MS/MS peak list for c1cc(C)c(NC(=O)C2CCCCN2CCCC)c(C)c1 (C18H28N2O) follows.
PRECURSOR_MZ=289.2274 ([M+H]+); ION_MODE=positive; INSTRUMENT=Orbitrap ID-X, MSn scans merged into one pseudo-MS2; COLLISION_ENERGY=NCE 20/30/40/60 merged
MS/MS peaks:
strong (>30%): 140.143
medium (5-30%): 98.096 84.081 57.070 56.049
weak (<5%): 289.227 70.065 55.054 41.039
